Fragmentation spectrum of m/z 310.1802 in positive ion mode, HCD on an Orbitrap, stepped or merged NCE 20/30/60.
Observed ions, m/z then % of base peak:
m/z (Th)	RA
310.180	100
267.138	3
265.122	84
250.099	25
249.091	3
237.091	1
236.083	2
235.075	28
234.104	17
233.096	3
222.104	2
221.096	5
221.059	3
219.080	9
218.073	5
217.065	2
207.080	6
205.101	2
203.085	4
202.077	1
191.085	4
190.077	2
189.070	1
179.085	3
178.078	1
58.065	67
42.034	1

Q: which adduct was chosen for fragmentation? [M]+
Based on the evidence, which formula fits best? C20H24NO2+
Proposed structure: COc1cc2c3c(c1OC)-c1ccccc1CC3[N+](C)(C)CC2
Proposed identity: N-Methylnuciferine
